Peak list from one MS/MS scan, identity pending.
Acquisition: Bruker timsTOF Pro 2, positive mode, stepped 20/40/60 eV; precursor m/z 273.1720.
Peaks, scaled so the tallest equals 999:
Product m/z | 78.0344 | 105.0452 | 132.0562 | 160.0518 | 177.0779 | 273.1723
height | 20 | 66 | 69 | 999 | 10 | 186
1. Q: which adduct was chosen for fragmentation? [M+H]+
2. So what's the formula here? C15H20N4O
3. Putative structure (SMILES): Cc1ccn2ncc(C(=O)N3C(C)CCC3(C)C)c2n1
4. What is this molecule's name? 2,2,5-trimethyl-1-{5-methylpyrazolo[1,5-a]pyrimidine-3-carbonyl}pyrrolidine
